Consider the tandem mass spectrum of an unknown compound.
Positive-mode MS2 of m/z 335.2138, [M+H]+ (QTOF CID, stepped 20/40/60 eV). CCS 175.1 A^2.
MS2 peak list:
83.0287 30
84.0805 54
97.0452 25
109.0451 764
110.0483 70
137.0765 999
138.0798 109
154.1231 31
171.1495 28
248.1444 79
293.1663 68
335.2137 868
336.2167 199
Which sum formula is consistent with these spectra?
C19H27FN2O2
Please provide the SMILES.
CC1CN(C(=O)C(C)(C)c2ccc(F)cc2)CC1N1CCOCC1
